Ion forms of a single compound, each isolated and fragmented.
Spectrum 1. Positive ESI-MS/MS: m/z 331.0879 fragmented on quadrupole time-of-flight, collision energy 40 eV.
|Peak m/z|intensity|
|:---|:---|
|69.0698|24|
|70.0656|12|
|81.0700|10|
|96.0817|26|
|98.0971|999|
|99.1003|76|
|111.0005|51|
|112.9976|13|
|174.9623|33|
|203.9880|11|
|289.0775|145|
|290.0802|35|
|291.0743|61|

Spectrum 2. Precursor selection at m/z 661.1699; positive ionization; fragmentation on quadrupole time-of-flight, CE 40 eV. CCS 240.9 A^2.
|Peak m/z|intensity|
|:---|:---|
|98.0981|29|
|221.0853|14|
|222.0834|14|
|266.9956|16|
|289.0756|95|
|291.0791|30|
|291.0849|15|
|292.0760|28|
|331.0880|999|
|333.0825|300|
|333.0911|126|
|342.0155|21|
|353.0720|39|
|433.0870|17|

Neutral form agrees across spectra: 330.0806 from 331.0879 as [M+H]+, 330.0813 from 661.1699 as [2M+H]+.
1. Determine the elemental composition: C14H19ClN2O3S
2. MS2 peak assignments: from the [2M+H]+ precursor, 331.0880 C14H20ClN2O3S+
3. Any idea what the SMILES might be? CC(=O)N1CCC(CNS(=O)(=O)c2cccc(Cl)c2)CC1
4. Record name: N-[(1-acetylpiperidin-4-yl)methyl]-3-chlorobenzene-1-sulfonamide
